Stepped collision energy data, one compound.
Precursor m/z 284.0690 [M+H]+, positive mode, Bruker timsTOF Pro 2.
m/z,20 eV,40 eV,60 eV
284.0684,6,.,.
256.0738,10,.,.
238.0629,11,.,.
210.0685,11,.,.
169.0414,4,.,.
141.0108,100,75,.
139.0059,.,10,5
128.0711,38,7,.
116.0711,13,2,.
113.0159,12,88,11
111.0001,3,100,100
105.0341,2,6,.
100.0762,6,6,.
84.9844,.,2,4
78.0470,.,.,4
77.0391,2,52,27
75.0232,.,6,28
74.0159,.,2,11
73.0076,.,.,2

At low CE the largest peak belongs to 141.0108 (C7H6ClO+); by high CE, 111.0001 (C6H4Cl+) is largest.
What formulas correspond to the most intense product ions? 256.0738 C12H15ClNO3+; 238.0629 C12H13ClNO2+; 210.0685 C11H13ClNO+; 141.0108 C7H6ClO+; 128.0711 C6H10NO2+; 116.0711 C5H10NO2+; 113.0159 C6H6Cl+; 111.0001 C6H4Cl+
Which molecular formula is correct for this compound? C13H14ClNO4
Proposed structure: O=C(O)CN(C(=O)COc1ccccc1Cl)C1CC1
Identified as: 2-[2-(2-chlorophenoxy)-N-cyclopropylacetamido]acetic acid
